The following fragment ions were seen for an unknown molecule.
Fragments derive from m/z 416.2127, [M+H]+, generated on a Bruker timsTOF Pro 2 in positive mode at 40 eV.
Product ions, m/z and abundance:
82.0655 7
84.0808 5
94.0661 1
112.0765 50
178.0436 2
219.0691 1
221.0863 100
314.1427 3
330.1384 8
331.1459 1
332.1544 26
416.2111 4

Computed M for [M+H]+: 416.2127 - 1.0073 = 415.2054
Accurate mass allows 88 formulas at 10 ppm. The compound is C21H29N5O2S (+3.0 ppm, 10 rings plus double bonds).
How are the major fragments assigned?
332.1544 C16H22N5OS+, loss of C5H8O
330.1384 C16H20N5OS+, loss of C5H10O
314.1427 C16H20N5S+, loss of C5H10O2
221.0863 C10H13N4S+, loss of C11H17NO2
112.0765 C6H10NO+, loss of C15H20N4OS
84.0808 C5H10N+, loss of C16H20N4O2S; tetrahydropyridinium (piperidine type)
82.0655 C5H8N+, loss of C16H22N4O2S
So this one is 2,2-dimethyl-1-[4-(4-{[1,3]thiazolo[5,4-b]pyridin-2-yl}piperazine-1-carbonyl)piperidin-1-yl]propan-1-one, C21H29N5O2S, with SMILES CC(C)(C)C(=O)N1CCC(C(=O)N2CCN(c3nc4cccnc4s3)CC2)CC1.
